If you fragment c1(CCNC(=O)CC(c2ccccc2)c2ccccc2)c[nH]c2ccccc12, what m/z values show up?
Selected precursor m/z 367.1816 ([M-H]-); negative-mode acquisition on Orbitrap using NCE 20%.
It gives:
pico 159.091 intens. 2 C10H11N2- / pico 224.106 intens. 20 C15H14NO- / pico 367.179 intens. 100 C25H23N2O-
